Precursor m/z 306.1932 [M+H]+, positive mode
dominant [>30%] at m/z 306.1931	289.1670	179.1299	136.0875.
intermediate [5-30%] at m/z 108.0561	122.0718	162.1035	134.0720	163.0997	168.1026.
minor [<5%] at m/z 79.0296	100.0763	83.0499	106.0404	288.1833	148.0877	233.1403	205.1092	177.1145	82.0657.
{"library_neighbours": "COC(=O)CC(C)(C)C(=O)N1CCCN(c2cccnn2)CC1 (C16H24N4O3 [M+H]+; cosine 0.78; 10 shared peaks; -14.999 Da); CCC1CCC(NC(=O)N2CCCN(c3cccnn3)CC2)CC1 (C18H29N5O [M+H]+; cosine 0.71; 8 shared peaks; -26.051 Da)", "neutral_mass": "305.1852", "candidate_formulas": "C15H23N5O2 (+2.5 ppm), C14H28ClN3O2 (-3.5 ppm), C10H24ClN9 (+5.3 ppm); 10 CHNOPSFCl formulas within 10 ppm", "formula": "C15H23N5O2", "fragments": "289.1670 C15H21N4O2+; 179.1299 C9H15N4+; 163.0997 C8H11N4+; 162.1035 C9H12N3+; 136.0875 C7H10N3+; 134.0720 C7H8N3+; 122.0718 C6H8N3+; 108.0561 C5H6N3+", "neutral_losses": "H3N (ammonia) to 289.1670", "smiles": "NCC1CCC(C(=O)N2CCCN(c3ncccn3)CC2)O1", "instrument": "Bruker timsTOF Pro 2", "collision_energy": "stepped 20/40/60 eV", "ccs": "169.7"}
